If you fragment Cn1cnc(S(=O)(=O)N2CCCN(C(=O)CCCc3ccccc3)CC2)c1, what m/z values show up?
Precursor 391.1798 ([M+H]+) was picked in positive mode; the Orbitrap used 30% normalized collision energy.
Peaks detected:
ion 83.060: 102 "C4H7N2+"; ion 91.054: 48 "C7H7+"; ion 147.080: 56 "C10H11O+"; ion 245.107: 1000 "C9H17N4O2S+"
